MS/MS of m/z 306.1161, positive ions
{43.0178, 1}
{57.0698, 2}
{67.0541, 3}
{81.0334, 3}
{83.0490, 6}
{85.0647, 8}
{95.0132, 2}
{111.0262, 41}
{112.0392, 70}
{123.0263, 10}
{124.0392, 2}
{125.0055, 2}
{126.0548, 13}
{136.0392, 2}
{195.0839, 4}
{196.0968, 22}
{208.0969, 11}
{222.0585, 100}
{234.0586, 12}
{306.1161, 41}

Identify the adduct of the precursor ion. [M+H]+
What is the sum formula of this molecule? C16H19NO3S
What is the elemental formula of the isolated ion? C16H20NO3S+
Any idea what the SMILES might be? O=C(c1ccco1)N(CCc1cccs1)C1CCOCC1
Which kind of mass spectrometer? Orbitrap ID-X
Collision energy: 15% (normalized)
